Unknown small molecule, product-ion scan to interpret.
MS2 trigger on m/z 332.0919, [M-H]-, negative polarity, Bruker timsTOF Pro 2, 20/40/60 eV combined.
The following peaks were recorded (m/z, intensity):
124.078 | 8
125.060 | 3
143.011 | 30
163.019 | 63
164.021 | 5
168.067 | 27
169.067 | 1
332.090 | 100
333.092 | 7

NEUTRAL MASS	333.0988
PRECURSOR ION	C15H14F4NO3-
FRAGMENTS	168.067 C8H10NO3-, 143.011 C7H2F3-
FORMULA	C15H15F4NO3
RDBE	7
GROUPS	carboxylic acid, amide, benzene ring, trifluoromethyl, aryl fluoride
SMILES	O=C(NC1CCC(C(=O)O)CC1)c1cccc(C(F)(F)F)c1F
